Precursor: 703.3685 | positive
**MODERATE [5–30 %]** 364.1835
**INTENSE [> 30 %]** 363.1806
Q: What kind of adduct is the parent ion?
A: [2M+Na]+
Q: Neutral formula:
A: C19H24N4O2
Q: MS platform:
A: Bruker timsTOF Pro 2
Q: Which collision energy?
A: 20 eV
Q: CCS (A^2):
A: 253.2
